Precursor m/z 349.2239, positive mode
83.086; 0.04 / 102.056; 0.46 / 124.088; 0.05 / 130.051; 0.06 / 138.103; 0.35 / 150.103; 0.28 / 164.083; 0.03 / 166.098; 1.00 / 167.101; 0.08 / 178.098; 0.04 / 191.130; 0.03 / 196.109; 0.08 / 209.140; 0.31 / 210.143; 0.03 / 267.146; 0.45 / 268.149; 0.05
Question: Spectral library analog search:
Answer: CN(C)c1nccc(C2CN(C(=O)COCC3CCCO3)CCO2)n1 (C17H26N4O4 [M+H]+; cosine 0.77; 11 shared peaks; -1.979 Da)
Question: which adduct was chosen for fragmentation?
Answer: [M+H]+
Question: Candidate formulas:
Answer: C18H28N4O3 (+1.4 ppm), C16H30F2N4S (+2.0 ppm), C16H27F3N4O (+8.4 ppm); 21 CHNOPSFCl formulas within 10 ppm
Question: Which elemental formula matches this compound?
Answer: C18H28N4O3
Question: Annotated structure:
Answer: CN(C)c1nccc(C2CN(C(=O)COC3CCCCC3)CCO2)n1
Question: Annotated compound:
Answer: 2-(cyclohexyloxy)-1-{2-[2-(dimethylamino)pyrimidin-4-yl]morpholin-4-yl}ethan-1-one
Question: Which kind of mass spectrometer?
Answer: Bruker timsTOF Pro 2
Question: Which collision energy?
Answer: 40 eV
Question: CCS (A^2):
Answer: 184.8
